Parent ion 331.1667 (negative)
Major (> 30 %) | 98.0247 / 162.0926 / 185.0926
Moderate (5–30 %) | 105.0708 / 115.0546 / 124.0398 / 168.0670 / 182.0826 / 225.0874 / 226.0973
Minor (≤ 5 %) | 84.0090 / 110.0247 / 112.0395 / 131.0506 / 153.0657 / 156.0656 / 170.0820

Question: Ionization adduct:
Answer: [M-H]-
Question: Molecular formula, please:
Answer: C18H24N2O4
Question: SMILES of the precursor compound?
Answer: COCCN1CC(C(=O)NCC2(O)Cc3ccccc3C2)CC1=O
Question: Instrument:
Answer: Bruker timsTOF Pro 2
Question: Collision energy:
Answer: 40 eV
Question: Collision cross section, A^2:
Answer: 196.1
